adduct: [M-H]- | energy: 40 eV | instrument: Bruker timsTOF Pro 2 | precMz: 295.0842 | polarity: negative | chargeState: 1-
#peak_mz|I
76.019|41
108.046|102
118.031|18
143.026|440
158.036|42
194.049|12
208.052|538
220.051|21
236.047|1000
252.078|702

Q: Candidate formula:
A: C15H12N4O3
Q: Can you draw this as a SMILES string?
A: C(=O)(Nc1ccc(-c2nnco2)cc1)c1ccc(OC)nc1
Q: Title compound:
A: 6-methoxy-N-[4-(1,3,4-oxadiazol-2-yl)phenyl]pyridine-3-carboxamide
